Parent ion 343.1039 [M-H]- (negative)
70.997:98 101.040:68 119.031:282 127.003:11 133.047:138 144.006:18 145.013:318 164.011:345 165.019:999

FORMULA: C17H17FN4OS
FRAGMENTS: 165.019 C9H6FS-; 164.011 C9H5FS-
SMILES: Cc1c(C(=O)NC2CCc3nnc(C)n3C2)sc2cccc(F)c12
NAME: 4-fluoro-3-methyl-N-{3-methyl-5H,6H,7H,8H-[1,2,4]triazolo[4,3-a]pyridin-6-yl}-1-benzothiophene-2-carboxamide
INSTRUMENT: Bruker timsTOF Pro 2
COLLISION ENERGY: 60 eV
CCS: 184.8
